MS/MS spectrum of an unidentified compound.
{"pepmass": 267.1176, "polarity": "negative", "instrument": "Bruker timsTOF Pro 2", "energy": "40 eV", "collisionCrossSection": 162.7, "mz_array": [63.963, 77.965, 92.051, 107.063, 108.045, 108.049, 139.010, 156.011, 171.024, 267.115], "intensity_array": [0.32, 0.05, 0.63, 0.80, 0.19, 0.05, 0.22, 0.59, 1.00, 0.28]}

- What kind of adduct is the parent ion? [M-H]-
- Deduce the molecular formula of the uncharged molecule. C13H20N2O2S
- Structure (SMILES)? CCC1CCCC1NS(=O)(=O)c1ccc(C)nc1
